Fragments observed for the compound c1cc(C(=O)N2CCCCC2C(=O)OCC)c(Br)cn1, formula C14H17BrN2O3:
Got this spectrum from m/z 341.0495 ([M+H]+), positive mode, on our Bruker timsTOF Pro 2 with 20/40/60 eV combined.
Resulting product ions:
| MZ | Abundance | annotation |
| ----- | ----- | ----- |
| 79.042 | 37 | C5H5N+ |
| 82.066 | 32 | C5H8N+ |
| 84.082 | 48 | C5H10N+ |
| 128.072 | 39 | C6H10NO2+ |
| 156.103 | 57 | C8H14NO2+ |
| 156.953 | 40 | C5H4BrN+ |
| 157.961 | 449 | C5H5BrN+ |
| 161.109 | 30 | C10H13N2+ |
| 185.956 | 30 | C6H5BrNO+ |
| 189.103 | 25 | C11H13N2O+ |
| 313.019 | 116 | C12H14BrN2O3+ |
| 341.050 | 1000 | C14H18BrN2O3+ |
